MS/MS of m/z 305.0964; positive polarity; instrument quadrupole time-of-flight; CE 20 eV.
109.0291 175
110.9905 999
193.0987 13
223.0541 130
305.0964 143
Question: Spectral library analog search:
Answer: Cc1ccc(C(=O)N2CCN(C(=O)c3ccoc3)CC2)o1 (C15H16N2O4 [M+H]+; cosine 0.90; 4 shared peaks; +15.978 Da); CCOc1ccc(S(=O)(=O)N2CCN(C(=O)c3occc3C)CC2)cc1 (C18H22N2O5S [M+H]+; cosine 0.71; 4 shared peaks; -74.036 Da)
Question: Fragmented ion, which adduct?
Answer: [M+H]+
Question: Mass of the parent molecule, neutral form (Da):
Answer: 304.0882
Question: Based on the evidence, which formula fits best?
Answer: C15H16N2O3S
Question: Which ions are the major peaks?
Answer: 223.0541 C10H11N2O2S+, 110.9905 C5H3OS+, 109.0291 C6H5O2+
Question: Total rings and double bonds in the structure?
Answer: 9
Question: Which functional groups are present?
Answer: amide; piperazine; furan; thiophene
Question: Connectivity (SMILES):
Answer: C1CN(C(=O)c2ccc(C)o2)CCN1C(=O)c1ccsc1
